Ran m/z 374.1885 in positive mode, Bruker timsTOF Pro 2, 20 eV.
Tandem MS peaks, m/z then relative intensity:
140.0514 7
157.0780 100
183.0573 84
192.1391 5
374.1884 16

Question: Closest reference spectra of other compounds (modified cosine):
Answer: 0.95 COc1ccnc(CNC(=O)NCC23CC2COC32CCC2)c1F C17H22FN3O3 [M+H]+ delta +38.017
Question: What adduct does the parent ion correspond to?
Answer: [M+H]+
Question: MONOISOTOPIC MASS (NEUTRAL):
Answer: 373.1802
Question: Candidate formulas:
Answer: C15H27F4N3OS (+0.3 ppm), C12H23N9O5 (-2.7 ppm), C20H24FN3O3 (+2.8 ppm), C12H29ClFN7OS (-3.9 ppm), C16H27N3O7 (-9.9 ppm); 69 CHNOPSFCl formulas within 10 ppm
Question: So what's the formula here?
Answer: C20H24FN3O3
Question: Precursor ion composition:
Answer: C20H25FN3O3+
Question: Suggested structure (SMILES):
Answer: COc1ccnc(CNC(=O)NC2CC(Oc3ccccc3)C2(C)C)c1F
